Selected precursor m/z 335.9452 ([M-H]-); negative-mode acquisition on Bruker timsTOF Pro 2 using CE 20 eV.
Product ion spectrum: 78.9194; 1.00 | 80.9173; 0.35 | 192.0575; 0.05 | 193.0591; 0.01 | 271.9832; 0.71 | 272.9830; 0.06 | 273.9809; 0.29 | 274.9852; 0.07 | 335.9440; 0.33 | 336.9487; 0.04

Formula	C12H8BrN3O2S
Smiles	N#Cc1cccnc1NS(=O)(=O)c1ccccc1Br
Name	2-bromo-N-(3-cyanopyridin-2-yl)benzene-1-sulfonamide
